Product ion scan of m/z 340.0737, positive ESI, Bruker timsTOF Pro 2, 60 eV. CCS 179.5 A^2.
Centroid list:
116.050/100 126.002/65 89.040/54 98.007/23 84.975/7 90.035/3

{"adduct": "[M+H]+", "formula": "C15H12F3N3OS", "smiles": "c1(CN(CC(F)(F)F)C(=O)c2csc(C)n2)ccc(C#N)cc1"}
